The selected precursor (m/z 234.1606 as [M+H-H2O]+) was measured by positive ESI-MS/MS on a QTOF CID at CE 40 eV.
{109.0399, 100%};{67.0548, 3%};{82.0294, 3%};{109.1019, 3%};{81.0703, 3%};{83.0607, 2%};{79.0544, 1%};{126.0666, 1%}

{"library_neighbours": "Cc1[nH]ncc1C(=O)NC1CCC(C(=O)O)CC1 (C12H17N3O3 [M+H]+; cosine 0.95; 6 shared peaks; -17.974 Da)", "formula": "C13H21N3O2", "smiles": "C1CCCCCC1(O)CNC(=O)c1cnn(C)c1"}
